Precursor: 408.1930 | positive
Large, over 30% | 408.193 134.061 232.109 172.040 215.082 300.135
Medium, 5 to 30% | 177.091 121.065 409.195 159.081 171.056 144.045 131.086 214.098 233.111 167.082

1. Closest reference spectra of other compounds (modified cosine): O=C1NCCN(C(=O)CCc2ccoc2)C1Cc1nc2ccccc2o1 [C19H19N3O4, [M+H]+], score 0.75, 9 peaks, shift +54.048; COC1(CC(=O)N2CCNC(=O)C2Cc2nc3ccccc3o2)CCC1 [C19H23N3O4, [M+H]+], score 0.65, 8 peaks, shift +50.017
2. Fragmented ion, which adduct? [M+H]+
3. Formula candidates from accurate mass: C23H25N3O4 (+3.0 ppm), C23H25F4NO (-3.7 ppm), C14H32F2N3O4PS (+9.3 ppm); 106 CHNOPSFCl formulas within 10 ppm
4. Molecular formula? C23H25N3O4
5. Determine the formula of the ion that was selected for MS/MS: C23H26N3O4+
6. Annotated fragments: 300.135 C16H18N3O3+, 232.109 C12H14N3O2+, 215.082 C12H11N2O2+, 177.091 C11H13O2+, 172.040 C10H6NO2+, 159.081 C11H11O+, 134.061 C8H8NO+, 121.065 C8H9O+
7. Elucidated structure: Cc1ccccc1OCCCC(=O)N1CCNC(=O)C1Cc1nc2ccccc2o1
8. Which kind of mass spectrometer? Bruker timsTOF Pro 2
9. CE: 20/40/60 eV combined
10. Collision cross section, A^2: 190.6
